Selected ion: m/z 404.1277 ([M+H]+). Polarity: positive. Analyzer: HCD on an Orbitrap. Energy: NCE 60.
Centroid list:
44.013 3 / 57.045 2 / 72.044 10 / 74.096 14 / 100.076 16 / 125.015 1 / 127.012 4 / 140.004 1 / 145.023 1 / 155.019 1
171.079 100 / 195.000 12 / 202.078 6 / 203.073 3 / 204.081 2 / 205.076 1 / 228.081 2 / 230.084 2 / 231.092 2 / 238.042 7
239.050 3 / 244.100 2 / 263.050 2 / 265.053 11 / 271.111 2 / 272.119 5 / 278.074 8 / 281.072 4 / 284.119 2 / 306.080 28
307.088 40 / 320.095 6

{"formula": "C22H18ClN5O", "smiles": "Cc1nnc(CC2C=C(c3ccc(Cl)cc3)c3ccccc3-n3c(C)nnc32)o1", "name": "BET-BAY 002"}
